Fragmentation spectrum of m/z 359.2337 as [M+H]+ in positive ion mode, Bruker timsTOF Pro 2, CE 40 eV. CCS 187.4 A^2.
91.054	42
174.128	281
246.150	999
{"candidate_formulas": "C13H32ClFN6O2 (+1.4 ppm), C21H30N2O3 (+2.2 ppm), C11H31FN8O2S (-2.9 ppm), C18H32ClFN4 (-9.9 ppm); 29 CHNOPSFCl formulas within 10 ppm", "formula": "C21H30N2O3", "fragments": "246.150 C15H20NO2+; 174.128 C12H16N+; 91.054 C7H7+", "groups": "carboxylic acid, amide, tertiary amine, benzene ring, piperidine", "smiles": "C(C(=O)N1CCCCC1)(c1ccccc1)N1CCCC(CCC(=O)O)C1"}
